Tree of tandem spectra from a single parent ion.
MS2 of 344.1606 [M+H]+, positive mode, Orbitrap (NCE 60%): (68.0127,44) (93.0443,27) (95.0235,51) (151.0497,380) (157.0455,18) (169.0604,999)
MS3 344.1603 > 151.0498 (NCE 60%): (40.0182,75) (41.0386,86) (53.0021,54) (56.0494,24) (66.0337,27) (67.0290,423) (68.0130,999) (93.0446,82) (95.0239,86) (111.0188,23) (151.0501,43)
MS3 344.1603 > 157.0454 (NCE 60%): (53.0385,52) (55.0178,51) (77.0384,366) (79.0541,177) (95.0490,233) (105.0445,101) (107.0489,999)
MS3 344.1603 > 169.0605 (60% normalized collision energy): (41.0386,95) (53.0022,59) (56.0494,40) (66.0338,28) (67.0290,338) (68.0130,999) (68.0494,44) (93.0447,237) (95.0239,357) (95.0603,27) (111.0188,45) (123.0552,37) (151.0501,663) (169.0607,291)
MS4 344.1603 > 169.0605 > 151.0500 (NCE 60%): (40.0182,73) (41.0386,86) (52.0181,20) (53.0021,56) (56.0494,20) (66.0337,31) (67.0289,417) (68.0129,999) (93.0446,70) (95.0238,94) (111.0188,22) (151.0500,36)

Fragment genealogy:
C18H22N3O4+ -(C11H15NO2)-> C7H7N2O2+
formula: C18H21N3O4
smiles: CCCCOC(=O)c1ccc(NC(=O)c2cc3n(n2)CCCO3)cc1
